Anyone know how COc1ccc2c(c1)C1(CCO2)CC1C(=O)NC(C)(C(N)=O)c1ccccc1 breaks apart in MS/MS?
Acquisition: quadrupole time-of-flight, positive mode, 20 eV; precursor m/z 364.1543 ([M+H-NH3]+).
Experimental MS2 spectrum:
[120.0813]=0.56
[189.0917]=0.07
[217.0863]=1.00
[336.1601]=0.11
[364.1545]=0.02
Collision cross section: 182.3
